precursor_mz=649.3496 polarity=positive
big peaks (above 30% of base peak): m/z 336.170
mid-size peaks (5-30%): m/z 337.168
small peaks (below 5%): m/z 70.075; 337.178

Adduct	[2M+Na]+
Neutral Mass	313.1790
Formula	C18H23N3O2
Instrument	Bruker timsTOF Pro 2
Collision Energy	40 eV
Ccs	270.4
